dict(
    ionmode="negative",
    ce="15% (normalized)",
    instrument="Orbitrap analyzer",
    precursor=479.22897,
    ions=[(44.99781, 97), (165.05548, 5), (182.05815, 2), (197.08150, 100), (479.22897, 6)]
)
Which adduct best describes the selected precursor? [M+HCOO]-. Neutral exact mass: 434.2305. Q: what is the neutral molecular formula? C24H34O7. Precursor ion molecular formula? C25H35O9-. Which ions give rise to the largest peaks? 197.08150 C10H13O4-, 165.05548 C9H9O3-. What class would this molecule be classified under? Fatty Acyls / Fatty alcohols. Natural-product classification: Polyketides; Linear polyketides. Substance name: Verrucosidinol. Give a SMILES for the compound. O1C2C(C)(C=C(C)C=C(C)C(O)C(C)(O)c3oc(=O)c(C)c(OC)c3C)OC(C)C12C. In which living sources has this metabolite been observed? Penicillium aurantiogriseum.
